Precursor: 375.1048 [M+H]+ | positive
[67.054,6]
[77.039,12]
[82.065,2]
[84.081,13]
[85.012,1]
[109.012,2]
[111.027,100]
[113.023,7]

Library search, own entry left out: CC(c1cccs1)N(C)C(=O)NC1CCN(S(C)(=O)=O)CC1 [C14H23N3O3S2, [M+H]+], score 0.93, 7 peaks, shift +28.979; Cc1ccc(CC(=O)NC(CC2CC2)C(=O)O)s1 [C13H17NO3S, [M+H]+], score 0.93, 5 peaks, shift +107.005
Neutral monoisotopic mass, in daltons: 374.0970
What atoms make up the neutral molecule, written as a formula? C15H22N2O5S2
Structurally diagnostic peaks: 84.081 = tetrahydropyridinium (piperidine type)
Note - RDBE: 6
Moieties: carboxylic acid, amide, sulfonamide, piperidine, thiophene
Report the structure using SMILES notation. S(C)(=O)(=O)N1CCC(N(CC(=O)O)C(=O)C(C)c2cccs2)CC1
Which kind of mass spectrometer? Bruker timsTOF Pro 2
Collision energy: 60 eV
Collision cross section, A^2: 182.7
